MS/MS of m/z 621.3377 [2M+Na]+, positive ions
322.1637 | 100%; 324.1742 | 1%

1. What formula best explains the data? C16H21N5O
2. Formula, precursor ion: C32H42N10NaO2+
3. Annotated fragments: 322.1637 C16H21N5NaO+
4. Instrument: Bruker timsTOF Pro 2
5. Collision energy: stepped 20/40/60 eV
6. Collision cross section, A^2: 245.3
